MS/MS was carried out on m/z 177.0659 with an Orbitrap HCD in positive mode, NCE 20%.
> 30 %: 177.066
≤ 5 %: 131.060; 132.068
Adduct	[M+H]+
Neutral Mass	176.0586
Formula	C9H8N2O2
Smiles	OC(=O)Cc1c[nH]c2cnccc12
